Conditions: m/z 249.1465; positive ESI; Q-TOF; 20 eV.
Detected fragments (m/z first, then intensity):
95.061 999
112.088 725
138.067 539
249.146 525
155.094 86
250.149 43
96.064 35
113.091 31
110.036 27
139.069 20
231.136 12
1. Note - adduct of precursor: [M+H]+
2. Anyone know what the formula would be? C11H16N6O
3. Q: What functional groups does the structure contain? urea, pyrazole
4. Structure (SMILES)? n1c(NC(=O)NCCc2cn[nH]c2)ccn1CC
